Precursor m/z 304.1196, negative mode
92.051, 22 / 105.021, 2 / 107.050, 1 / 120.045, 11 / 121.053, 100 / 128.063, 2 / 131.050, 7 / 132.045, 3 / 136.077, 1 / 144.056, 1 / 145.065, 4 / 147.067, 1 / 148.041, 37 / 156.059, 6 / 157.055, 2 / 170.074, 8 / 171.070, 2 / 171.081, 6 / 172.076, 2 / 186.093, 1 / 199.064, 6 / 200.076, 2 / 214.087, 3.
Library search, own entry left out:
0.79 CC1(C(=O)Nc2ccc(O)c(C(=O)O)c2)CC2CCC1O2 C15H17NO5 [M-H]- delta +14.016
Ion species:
[M-H]-
Which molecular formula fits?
C16H19NO5
For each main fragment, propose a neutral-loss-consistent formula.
148.041 C8H6NO2-; 121.053 C7H7NO-; 92.051 C6H6N-
What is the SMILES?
Cc1cc(NC(=O)C23CC(C(=O)O)(C2)C3)ccc1OCCO
Instrument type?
Bruker timsTOF Pro 2
Collision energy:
60 eV
Collision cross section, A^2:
187.7
